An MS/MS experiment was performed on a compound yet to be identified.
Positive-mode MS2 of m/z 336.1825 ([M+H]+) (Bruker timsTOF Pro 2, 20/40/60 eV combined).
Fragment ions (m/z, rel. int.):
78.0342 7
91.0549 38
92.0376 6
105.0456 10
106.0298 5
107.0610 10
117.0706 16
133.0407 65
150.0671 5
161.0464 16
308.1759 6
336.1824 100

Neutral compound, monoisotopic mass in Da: 335.1746
Do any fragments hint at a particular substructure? 91.0549 = benzyl/tropylium
Anyone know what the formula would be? C19H21N5O
Which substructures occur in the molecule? amide, benzene ring, pyridine, pyrrolidine
Output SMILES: Cn1nnc2cc(C(=O)N3CCCC3CCc3ccccc3)cnc21
